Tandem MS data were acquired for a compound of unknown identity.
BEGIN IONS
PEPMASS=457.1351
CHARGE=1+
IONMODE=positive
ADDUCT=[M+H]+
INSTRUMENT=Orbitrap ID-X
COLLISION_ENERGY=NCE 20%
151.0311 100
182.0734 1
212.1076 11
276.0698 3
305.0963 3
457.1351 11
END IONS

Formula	C24H25ClN2O3S
Smiles	COc1ccc(S(=O)(=O)Nc2ccccc2CN(C)CC=Cc2ccc(Cl)cc2)cc1
Name	kn-92
